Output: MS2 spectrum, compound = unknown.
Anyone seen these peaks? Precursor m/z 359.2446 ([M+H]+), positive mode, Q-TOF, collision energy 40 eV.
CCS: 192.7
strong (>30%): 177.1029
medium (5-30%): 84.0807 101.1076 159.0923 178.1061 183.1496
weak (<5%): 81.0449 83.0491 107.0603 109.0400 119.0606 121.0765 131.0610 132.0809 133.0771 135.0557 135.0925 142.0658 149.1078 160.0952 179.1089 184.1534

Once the [M+H]+ adduct is accounted for, M = 359.2446 - 1.0073 = 358.2373 Da.
Formula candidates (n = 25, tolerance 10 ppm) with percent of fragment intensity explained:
C20H30N4O2 +1.2 ppm, 89%
C17H31FN4O3 -1.9 ppm, 32%
C15H31ClN8 +3.6 ppm, 57%
C13H27FN10O +5.6 ppm, 77%
C20H30N4O2 accounts for the largest share of fragment intensity and is selected (+1.2 ppm, RDBE 8).
Peak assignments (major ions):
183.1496 C10H19N2O+, loss of C10H12N2O
177.1029 C10H13N2O+, loss of C10H18N2O
159.0923 C10H11N2+, loss of C10H20N2O2
101.1076 C5H13N2+, loss of C15H18N2O2
84.0807 C5H10N+, loss of C15H21N3O2; tetrahydropyridinium (piperidine type)
Annotated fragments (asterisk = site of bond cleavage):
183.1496 *N1CCC(NC(=O)C2CC2C)CC1
177.1029 *C(=O)c1c[nH]nc1C1CCCCC1
101.1076 *NC1CCN(*)CC1
84.0807 *C1CCN(*)CC1
Solution: N-[1-(3-cyclohexyl-1H-pyrazole-4-carbonyl)piperidin-4-yl]-2-methylcyclopropane-1-carboxamide (C20H30N4O2), SMILES CC1CC1C(=O)NC1CCN(C(=O)c2c[nH]nc2C2CCCCC2)CC1.
